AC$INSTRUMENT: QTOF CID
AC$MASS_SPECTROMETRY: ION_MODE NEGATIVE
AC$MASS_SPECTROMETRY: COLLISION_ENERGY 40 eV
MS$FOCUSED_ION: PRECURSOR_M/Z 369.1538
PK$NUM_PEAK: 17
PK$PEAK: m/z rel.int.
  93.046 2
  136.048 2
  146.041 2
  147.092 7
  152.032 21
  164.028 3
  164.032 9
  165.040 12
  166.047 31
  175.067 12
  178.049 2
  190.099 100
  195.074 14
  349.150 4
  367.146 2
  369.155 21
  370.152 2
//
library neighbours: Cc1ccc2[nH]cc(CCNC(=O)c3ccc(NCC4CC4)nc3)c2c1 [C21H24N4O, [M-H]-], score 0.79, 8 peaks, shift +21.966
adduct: [M-H]-
neutral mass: 370.1605
formula: C20H20F2N4O
fragments: 195.074 C10H9F2N2-, 190.099 C10H12N3O-, 175.067 C10H8FN2-, 166.047 C9H6F2N-, 165.040 C9H5F2N-, 164.032 C9H4F2N-, 152.032 C8H4F2N-, 147.092 C9H11N2-
rdbe: 12
groups: amide; benzene ring; pyridine; indole; aryl fluoride
smiles: O=C(NCCc1c[nH]c2cc(F)cc(F)c12)c1ccc(NCC2CC2)nc1
